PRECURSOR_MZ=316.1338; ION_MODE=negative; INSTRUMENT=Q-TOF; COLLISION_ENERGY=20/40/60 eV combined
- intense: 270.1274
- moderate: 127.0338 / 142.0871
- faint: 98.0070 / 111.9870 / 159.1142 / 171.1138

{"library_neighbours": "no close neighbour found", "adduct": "[M+HCOO]-", "formula": "C12H21N3O2S", "precursor_ion": "C13H22N3O4S-", "fragments": "270.1274 C12H20N3O2S-; 142.0871 C7H12NO2-; 127.0338 C5H7N2S-; 98.0070 C4H4NS-", "smiles": "Cc1ncc(CNC(=O)NC(CO)CC(C)C)s1"}
